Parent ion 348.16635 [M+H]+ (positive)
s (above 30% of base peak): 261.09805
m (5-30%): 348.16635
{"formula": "C16H21N5O4", "rdbe": "9", "smiles": "O=c1c2c(nc3oc(C)c(C)n32)n(C)c(=O)n1CCN1CCOCC1", "instrument": "Orbitrap ID-X", "collision_energy": "NCE 30%"}
